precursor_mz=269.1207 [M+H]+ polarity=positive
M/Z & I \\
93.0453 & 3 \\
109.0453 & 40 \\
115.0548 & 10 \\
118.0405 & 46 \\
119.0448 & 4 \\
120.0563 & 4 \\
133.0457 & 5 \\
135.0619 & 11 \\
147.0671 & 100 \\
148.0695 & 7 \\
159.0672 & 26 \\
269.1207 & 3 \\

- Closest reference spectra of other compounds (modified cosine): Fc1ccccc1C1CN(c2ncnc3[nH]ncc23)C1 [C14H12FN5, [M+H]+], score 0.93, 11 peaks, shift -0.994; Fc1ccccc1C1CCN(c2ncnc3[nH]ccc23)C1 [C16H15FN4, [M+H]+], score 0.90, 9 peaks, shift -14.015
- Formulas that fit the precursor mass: C15H13FN4 (+3.7 ppm), C10H19F2N2O2P (-6.7 ppm), C12H17FN4S (-8.8 ppm); 20 CHNOPSFCl formulas within 10 ppm
- So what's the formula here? C15H13FN4
- For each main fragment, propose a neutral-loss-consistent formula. 159.0672 C8H7N4+; 147.0671 C7H7N4+; 135.0619 C9H8F+; 133.0457 C9H6F+; 120.0563 C6H6N3+; 118.0405 C6H4N3+; 115.0548 C9H7+; 109.0453 C7H6F+
- Mass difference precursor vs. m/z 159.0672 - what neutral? C7H7F
- Assigned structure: Fc1ccccc1C1CN(c2ncnc3[nH]ccc23)C1
- Instrument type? Bruker timsTOF Pro 2
- Which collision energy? 40 eV
- CCS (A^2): 160.3
